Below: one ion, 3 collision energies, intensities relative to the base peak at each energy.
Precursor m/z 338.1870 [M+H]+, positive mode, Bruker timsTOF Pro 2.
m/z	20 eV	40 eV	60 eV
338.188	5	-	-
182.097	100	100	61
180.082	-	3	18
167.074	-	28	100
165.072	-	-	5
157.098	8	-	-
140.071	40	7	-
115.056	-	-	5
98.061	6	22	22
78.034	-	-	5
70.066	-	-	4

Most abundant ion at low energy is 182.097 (C13H12N+); at high energy it is 167.074 (C12H9N+).
fragments	182.097 C13H12N+; 180.082 C13H10N+; 167.074 C12H9N+; 140.071 C7H10NO2+; 98.061 C5H8NO+
formula	C20H23N3O2
smiles	CC(NC(=O)CCN1CCCC1=O)c1ccc(-c2cccnc2)cc1
name	3-(2-oxopyrrolidin-1-yl)-N-{1-[4-(pyridin-3-yl)phenyl]ethyl}propanamide
